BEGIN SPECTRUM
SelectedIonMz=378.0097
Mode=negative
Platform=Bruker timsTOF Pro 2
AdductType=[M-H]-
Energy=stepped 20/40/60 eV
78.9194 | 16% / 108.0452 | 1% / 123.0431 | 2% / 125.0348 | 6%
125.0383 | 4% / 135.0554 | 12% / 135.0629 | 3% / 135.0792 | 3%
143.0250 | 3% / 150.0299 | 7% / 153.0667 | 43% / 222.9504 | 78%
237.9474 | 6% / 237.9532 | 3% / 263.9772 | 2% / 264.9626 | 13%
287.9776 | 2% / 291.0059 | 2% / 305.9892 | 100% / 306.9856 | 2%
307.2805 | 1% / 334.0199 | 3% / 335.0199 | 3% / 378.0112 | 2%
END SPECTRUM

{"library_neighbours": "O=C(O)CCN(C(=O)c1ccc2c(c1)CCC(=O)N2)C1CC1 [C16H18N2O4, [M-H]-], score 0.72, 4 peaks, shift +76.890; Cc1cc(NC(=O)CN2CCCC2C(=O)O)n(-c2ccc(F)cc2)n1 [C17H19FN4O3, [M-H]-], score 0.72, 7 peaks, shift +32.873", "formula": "C15H14BrN3O4", "precursor_ion": "C15H13BrN3O4-", "fragments": "305.9892 C12H9BrN3O2-; 264.9626 C10H6BrN2O2-; 222.9504 C8H4BrN2O-; 150.0299 C6H4N3O2-; 78.9194 Br-", "groups": "carboxylic acid, amide, benzene ring, aryl bromide", "smiles": "C1CCC1(C(=O)O)C(=O)NCc1noc(-c2cccc(Br)c2)n1", "name": "1-({[5-(3-bromophenyl)-1,2,4-oxadiazol-3-yl]methyl}carbamoyl)cyclobutane-1-carboxylic acid"}
